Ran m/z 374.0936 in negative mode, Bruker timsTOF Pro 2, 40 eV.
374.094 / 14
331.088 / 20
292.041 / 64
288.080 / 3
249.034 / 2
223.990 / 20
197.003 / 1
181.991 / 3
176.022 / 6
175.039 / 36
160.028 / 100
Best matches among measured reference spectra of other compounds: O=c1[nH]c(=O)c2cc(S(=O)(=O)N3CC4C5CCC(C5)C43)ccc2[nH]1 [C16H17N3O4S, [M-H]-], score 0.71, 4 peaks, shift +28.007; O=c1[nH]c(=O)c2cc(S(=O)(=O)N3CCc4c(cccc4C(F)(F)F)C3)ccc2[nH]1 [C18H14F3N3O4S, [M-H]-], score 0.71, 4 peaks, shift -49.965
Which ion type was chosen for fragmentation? [M-H]-
Computed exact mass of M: 375.1001
Formulas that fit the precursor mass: C11H20F3N5O2S2 (-0.5 ppm), C14H24Cl2FNO5 (-1.8 ppm), C16H17N5O4S (+2.0 ppm), C10H19F2N5O6S (-4.1 ppm); 123 CHNOPSFCl formulas within 10 ppm
Molecular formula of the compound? C16H17N5O4S
Give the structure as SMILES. c12cc(S(=O)(=O)NC(c3nccn3C)C3CC3)ccc1[nH]c(=O)[nH]c2=O
Name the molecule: N-[cyclopropyl(1-methyl-1H-imidazol-2-yl)methyl]-2,4-dioxo-1,2,3,4-tetrahydroquinazoline-6-sulfonamide
